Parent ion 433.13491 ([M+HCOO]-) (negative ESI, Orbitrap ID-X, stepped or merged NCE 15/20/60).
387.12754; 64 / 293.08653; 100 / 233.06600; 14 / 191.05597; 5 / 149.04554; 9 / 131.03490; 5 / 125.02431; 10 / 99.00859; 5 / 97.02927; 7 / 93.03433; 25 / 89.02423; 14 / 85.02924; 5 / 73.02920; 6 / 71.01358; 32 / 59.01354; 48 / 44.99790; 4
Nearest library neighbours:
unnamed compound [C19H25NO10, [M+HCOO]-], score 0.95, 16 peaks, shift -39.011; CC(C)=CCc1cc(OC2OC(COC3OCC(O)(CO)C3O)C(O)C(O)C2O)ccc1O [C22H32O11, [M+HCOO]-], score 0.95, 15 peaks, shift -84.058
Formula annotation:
C17H24O10
Label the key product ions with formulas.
387.12754 C17H23O10-, 293.08653 C11H17O9-, 59.01354 C2H3O2-
Can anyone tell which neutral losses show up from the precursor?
CH2O2 (formic acid from the adduct) to 387.12754
Structurally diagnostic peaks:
59.01354 = acetate or sugar cross-ring ion
Molecule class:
Organooxygen compounds / Carbohydrates and carbohydrate conjugates
What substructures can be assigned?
alcohol, glycoside, benzene ring
Proposed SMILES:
OCC1(O)COC(OCC2OC(Oc3ccccc3)C(O)C(O)C2O)C1O
